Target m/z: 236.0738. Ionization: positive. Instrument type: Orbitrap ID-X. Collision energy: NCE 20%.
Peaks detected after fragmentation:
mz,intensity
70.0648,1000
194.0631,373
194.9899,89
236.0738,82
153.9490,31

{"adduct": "[M+H-H2O]+", "neutral_mass": "253.0773", "formula": "C12H15NO3S", "precursor_ion": "C12H14NO2S+", "fragments": "194.0631 C10H12NOS+, 70.0648 C4H8N+", "diagnostic_ions": "70.0648 = pyrrolinium (proline/pyrrolidine immonium)", "smiles": "O=C(O)CC1CCCN1C(=O)Cc1ccsc1"}
